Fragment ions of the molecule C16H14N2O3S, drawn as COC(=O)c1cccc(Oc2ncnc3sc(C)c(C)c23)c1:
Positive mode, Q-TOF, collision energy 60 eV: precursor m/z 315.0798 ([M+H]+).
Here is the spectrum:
[{65.0389, 0.32} {75.0232, 0.41} {77.0388, 0.32} {82.0655, 0.19} {92.0499, 0.60} {93.0575, 0.73} {97.0107, 0.16} {99.0265, 0.72} {103.0182, 0.33} {109.0109, 0.18} {119.0131, 0.55} {120.0206, 0.45} {126.0376, 1.00} {135.0447, 0.45} {154.0325, 0.46} {181.0434, 0.15}]
